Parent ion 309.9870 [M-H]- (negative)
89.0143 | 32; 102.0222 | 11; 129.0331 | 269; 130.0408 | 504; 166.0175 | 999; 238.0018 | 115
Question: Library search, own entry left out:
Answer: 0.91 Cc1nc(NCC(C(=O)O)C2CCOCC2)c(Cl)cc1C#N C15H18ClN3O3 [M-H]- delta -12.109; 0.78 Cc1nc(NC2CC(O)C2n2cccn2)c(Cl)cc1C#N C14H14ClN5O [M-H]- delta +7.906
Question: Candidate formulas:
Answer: C11H6ClN3O6 (-0.8 ppm), C7H2ClF4N7O (-0.9 ppm), C7H10ClF3NO5P (+1.8 ppm), C13H11ClNO2PS (+2.0 ppm), C12H7ClFN3O2S (+3.6 ppm); 32 CHNOPSFCl formulas within 5 ppm
Question: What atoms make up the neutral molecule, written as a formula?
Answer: C11H6ClN3O6
Question: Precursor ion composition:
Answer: C11H5ClN3O6-
Question: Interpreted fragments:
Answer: 238.0018 C9H5ClN3O3-; 166.0175 C7H5ClN3-; 130.0408 C7H4N3-; 129.0331 C7H3N3-
Question: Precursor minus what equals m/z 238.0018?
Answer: C2O3
Question: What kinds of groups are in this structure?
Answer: carboxylic acid, amide, nitrile, benzene ring, aryl chloride
Question: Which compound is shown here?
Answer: Lodoxamide
Question: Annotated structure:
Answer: N#Cc1cc(NC(=O)C(=O)O)c(Cl)c(NC(=O)C(=O)O)c1
Question: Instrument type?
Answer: Orbitrap ID-X, MSn scans merged into one pseudo-MS2
Question: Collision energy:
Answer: merged NCE 15/20/40/60
